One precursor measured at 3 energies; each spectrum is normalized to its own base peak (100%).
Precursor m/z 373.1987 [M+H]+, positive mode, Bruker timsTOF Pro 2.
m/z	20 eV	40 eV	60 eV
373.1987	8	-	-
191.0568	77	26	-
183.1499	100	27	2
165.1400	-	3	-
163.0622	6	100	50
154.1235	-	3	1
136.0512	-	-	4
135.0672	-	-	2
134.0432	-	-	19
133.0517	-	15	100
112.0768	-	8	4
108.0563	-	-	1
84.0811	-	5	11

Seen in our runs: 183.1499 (C10H19N2O+) tops the low-energy scan, 133.0517 (C6H5N4+) tops the high-energy scan.
Fragments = 191.0568 C8H7N4O2+; 183.1499 C10H19N2O+; 163.0622 C7H7N4O+; 133.0517 C6H5N4+; 84.0811 C5H10N+
Formula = C18H24N6O3
Smiles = Cn1ncc2c(=O)n(CC(=O)N3CCCC(C(=O)NCC4CC4)C3)cnc21
